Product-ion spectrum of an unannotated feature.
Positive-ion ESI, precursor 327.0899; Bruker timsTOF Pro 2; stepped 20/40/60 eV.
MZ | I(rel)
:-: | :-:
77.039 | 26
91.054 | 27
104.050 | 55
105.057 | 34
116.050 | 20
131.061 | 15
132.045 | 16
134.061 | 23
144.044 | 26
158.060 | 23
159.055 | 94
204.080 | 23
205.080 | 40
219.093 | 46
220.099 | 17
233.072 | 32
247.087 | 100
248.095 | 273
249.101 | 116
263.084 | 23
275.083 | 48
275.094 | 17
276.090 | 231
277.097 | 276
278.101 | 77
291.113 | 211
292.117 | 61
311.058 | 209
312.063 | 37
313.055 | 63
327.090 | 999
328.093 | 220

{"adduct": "[M+H]+", "formula": "C18H15ClN2O2", "groups": "methoxy, benzene ring, pyrimidine", "smiles": "COc1ccc(C=C(Cl)c2nc3c(C)cccc3c(=O)[nH]2)cc1"}
